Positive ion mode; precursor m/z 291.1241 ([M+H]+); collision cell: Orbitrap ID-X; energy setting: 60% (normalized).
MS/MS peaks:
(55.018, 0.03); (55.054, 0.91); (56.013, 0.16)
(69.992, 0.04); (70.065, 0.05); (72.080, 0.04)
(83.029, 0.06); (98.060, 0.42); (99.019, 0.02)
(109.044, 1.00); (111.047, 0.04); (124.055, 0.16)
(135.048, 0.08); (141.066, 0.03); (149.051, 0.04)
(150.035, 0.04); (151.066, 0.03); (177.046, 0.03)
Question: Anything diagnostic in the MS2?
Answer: 109.044 = fluorobenzyl, 70.065 = pyrrolinium (proline/pyrrolidine immonium)
Question: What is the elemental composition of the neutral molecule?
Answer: C14H15FN4O2
Question: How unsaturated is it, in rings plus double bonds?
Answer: 9
Question: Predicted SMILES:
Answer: c1(Cc2noc(NC(=O)N3CCCC3)n2)ccc(F)cc1
